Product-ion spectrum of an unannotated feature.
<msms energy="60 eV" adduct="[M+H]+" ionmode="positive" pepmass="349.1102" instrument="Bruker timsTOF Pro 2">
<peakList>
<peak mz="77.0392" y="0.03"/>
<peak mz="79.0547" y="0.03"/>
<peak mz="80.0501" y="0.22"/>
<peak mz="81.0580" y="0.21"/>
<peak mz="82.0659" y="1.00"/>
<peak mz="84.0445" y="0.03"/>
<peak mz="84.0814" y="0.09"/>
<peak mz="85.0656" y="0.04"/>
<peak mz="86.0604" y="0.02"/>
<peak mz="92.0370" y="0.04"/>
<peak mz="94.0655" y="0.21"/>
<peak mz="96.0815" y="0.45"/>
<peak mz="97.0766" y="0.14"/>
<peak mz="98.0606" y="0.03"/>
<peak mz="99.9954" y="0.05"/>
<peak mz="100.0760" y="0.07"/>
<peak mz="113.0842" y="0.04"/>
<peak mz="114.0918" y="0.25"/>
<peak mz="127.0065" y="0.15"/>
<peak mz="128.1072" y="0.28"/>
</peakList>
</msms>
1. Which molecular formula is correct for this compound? C13H21ClN4O3S
2. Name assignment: 2-amino-5-chloro-N-{[(2S,4S)-4-methoxy-1-methylpyrrolidin-2-yl]methyl}-N-methylpyridine-3-sulfonamide
3. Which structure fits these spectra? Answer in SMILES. COC1CC(CN(C)S(=O)(=O)c2cc(Cl)cnc2N)N(C)C1
